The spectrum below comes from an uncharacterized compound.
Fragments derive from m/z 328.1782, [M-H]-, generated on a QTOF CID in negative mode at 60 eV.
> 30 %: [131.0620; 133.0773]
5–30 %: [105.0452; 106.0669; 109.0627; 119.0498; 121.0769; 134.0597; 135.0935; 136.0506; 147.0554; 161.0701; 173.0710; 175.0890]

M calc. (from [M-H]-): 328.1782 + 1.0073 = 329.1855 Da
Of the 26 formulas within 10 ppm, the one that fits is C17H23N5O2 (+0.9 ppm, RDBE 9).
Product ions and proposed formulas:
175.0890 C10H11N2O-, loss of C7H11N3O
173.0710 C10H9N2O-, loss of C7H13N3O
147.0554 C8H7N2O-, loss of C9H15N3O
136.0506 C6H6N3O-, loss of C11H16N2O
135.0935 C8H11N2-, loss of C9H11N3O2
133.0773 C8H9N2-, loss of C9H13N3O2
131.0620 C8H7N2-, loss of C9H15N3O2
119.0498 C8H7O-, loss of C9H15N5O
106.0669 C7H8N-, loss of C10H14N4O2
Fragment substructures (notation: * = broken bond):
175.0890 *CNc1cc(NC(C)=O)ccc1C
135.0935 *CNc1cc(N*)ccc1C
133.0773 *CNc1cc(N*)ccc1C
131.0620 *CNc1cc(N*)ccc1C
Thus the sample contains 2-[(5-acetamido-2-methylphenyl)amino]-N-(1,3,5-trimethyl-1H-pyrazol-4-yl)acetamide (C17H23N5O2), drawn as c1(NC(C)=O)ccc(C)c(NCC(=O)Nc2c(C)nn(C)c2C)c1.
